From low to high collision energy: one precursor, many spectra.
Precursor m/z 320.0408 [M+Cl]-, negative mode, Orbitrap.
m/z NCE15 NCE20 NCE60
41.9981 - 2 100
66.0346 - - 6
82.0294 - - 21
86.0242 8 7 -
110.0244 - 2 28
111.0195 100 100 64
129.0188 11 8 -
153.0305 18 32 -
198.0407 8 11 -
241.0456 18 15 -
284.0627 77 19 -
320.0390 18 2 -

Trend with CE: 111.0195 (C4H3N2O2-) dominant early, 41.9981 (CNO-) dominant late.
{"fragments": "284.0627 C9H10N5O6-, 241.0456 C9H9N2O6-, 198.0407 C8H8NO5-, 153.0305 C6H5N2O3-, 111.0195 C4H3N2O2-, 110.0244 C5H4NO2-, 41.9981 CNO-", "formula": "C9H11N5O6", "smiles": "[N-]=[N+]=NC1(CO)OC(n2ccc(=O)[nH]c2=O)C(O)C1O"}
